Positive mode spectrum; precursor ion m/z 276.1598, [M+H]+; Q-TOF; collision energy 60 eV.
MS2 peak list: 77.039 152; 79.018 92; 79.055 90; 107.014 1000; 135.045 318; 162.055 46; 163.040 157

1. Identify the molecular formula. C16H21NO3
2. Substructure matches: amide, benzene ring
3. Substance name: N-(cyclopropylmethyl)-N-propyl-2,3-dihydro-1,4-benzodioxine-6-carboxamide
4. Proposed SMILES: C1(CN(CCC)C(=O)c2ccc3c(c2)OCCO3)CC1
